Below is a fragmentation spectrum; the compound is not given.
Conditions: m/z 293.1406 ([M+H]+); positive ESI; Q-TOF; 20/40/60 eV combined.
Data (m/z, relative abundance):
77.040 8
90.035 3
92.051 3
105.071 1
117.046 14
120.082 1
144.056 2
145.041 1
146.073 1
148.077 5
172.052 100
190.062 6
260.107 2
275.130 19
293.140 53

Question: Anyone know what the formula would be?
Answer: C17H16N4O
Question: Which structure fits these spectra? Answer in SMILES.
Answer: Cc1cccc(NC(=O)c2ncn(-c3ccccc3)n2)c1C
